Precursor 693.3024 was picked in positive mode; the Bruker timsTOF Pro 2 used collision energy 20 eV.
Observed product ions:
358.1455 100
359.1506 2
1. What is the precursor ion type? [2M+Na]+
2. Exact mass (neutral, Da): 335.1558
3. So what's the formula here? C16H19F2N5O
